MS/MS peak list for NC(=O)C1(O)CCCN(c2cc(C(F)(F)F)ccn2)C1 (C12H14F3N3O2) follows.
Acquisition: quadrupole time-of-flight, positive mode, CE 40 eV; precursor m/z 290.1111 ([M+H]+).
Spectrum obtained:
146.0218 | 5% (C6H3F3N+)
175.0483 | 100% (C7H6F3N2+)
187.0491 | 3% (C10H7N2O2+)
188.0559 | 2% (C8H7F3N2+)
189.0642 | 8% (C8H8F3N2+)
199.0487 | 2% (C9H6F3N2+)
201.0643 | 23% (C9H8F3N2+)
215.0795 | 2% (C10H10F3N2+)
217.0589 | 8% (C9H8F3N2O+)
227.0796 | 22% (C11H10F3N2+)
229.0953 | 13% (C11H12F3N2+)
245.0906 | 58% (C11H12F3N2O+)
255.0748 | 10% (C12H10F3N2O+)
